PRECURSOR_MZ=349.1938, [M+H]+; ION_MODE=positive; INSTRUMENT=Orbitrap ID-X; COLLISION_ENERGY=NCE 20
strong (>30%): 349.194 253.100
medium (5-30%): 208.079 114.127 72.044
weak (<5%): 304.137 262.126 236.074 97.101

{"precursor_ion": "C19H29N2O2S+", "fragments": "304.137 C17H22NO2S+; 253.100 C12H17N2O2S+; 208.079 C11H14NOS+; 114.127 C7H16N+; 72.044 C3H6NO+", "formula": "C19H28N2O2S", "rdbe": "7", "groups": "amide; thiophene", "name": "N5-CYCLOHEPTYL-N2,N2-DIMETHYL-4,5,6,7-TETRAHYDRO-1-BENZOTHIOPHENE-2,5-DICARBOXAMIDE", "smiles": "CN(C)C(=O)c1cc2c(s1)CCC(C(=O)NC1CCCCCC1)C2"}
